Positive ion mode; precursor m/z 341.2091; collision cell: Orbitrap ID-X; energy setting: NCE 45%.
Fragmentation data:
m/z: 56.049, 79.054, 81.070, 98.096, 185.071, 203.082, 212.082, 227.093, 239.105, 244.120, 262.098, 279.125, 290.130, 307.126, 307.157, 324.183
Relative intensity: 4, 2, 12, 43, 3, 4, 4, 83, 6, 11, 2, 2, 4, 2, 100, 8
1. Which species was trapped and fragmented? [M+H]+
2. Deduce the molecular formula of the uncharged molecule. C18H24N6O
3. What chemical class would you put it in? Pyrimidines and pyrimidine derivatives
4. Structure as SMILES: Cc1cccc(Nc2nc(NC3CCCCC3N)ncc2C(N)=O)c1
